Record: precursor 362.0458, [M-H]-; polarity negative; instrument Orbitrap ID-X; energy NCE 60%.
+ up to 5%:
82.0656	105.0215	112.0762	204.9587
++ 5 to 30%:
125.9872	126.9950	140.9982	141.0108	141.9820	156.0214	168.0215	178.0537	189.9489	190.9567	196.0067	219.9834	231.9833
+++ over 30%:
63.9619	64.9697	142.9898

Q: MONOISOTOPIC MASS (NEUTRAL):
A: 363.0543
Q: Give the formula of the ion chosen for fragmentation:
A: C14H17ClNO6S-
Q: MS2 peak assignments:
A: 178.0537 C6H12NO3S-, 142.9898 C6H4ClO2-, 126.9950 C6H4ClO-, 64.9697 HO2S-, 63.9619 O2S-
Q: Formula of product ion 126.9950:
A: C6H4ClO-
Q: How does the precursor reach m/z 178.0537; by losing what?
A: C8H5ClO3
Q: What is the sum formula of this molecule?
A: C14H18ClNO6S
Q: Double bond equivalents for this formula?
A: 6
Q: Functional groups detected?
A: carboxylic acid; methoxy; sulfonamide; benzene ring; aryl chloride
Q: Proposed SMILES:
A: COc1cc(S(=O)(=O)NC(C)C2CCOC2)c(Cl)cc1C(=O)O
